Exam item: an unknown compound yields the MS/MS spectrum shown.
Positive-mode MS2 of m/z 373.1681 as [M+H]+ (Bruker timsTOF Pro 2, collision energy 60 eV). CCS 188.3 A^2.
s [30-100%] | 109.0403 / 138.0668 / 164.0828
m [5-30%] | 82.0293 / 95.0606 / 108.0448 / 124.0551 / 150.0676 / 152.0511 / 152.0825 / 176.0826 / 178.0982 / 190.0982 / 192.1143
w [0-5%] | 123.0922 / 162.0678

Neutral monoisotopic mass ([M+H]+): 373.1681 - 1.0073 = 372.1608 Da
Mass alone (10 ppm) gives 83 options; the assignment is C19H21FN4O3, error +2.8 ppm, RDBE 11.
Key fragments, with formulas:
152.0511 C8H7FNO+, loss of C11H15N3O2
124.0551 C7H7FN+, loss of C12H15N3O3
123.0922 C7H11N2+, loss of C12H11FN2O3
108.0448 C6H6NO+, loss of C13H16FN3O2
95.0606 C5H7N2+, loss of C14H15FN2O3
82.0293 C4H4NO+, loss of C15H18FN3O2
All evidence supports C19H21FN4O3 with the connectivity COc1ccnc(N2CCC(C(=O)N3CCOc4ccc(F)cc43)CC2)n1.
